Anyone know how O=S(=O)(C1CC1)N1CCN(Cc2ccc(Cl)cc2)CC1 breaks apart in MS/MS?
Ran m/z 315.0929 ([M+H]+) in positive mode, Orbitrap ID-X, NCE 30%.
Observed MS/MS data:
m/z: 83.0599 | i: 7 | ann: C4H7N2+
m/z: 84.0677 | i: 6 | ann: C4H8N2+
m/z: 125.0148 | i: 100 | ann: C7H6Cl+
m/z: 189.0690 | i: 3 | ann: C7H13N2O2S+
m/z: 315.0929 | i: 11 | ann: C14H20ClN2O2S+
